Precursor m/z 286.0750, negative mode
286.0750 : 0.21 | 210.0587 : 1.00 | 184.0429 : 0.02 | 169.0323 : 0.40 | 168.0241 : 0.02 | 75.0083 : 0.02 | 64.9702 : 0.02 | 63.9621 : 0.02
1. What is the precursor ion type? [M-H]-
2. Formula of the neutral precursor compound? C12H17NO5S
3. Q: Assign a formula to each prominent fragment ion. 210.0587 C10H12NO2S-; 169.0323 C8H9O2S-
4. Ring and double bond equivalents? 5
5. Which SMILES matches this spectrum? COCC(NS(=O)(=O)c1ccc(C)cc1C)C(=O)O
6. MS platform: Orbitrap ID-X
7. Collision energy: NCE 20%
